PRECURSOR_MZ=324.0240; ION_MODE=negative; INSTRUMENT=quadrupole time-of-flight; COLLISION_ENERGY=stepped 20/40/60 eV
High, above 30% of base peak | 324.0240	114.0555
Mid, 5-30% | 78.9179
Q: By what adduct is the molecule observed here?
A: [M-H]-
Q: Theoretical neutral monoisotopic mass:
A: 325.0314
Q: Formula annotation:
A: C14H16BrNO3
Q: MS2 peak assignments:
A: 114.0555 C5H8NO2-, 78.9179 Br-
Q: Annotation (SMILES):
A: OC(=O)C1CCCN1C(=O)CCc1cccc(Br)c1
